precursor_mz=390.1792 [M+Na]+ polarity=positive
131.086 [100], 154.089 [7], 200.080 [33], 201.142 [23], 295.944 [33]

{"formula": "C21H25N3O3", "groups": "amide, urea, benzene ring, pyrrolidine", "smiles": "NC(=O)COc1cccc(CNC(=O)N2CCCC2Cc2ccccc2)c1", "instrument": "Bruker timsTOF Pro 2", "collision_energy": "60 eV", "ccs": "272.0"}
